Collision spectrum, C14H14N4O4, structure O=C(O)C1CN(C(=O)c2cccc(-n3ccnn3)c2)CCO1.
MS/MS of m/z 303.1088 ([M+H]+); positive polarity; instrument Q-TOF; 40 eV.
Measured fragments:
{"peakList": [[75.0238, 22], [89.0392, 23], [104.0260, 3], [116.0501, 100], [144.0450, 53], [145.0638, 2], [171.0673, 2], [172.0512, 5]]}
Collision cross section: 169.6
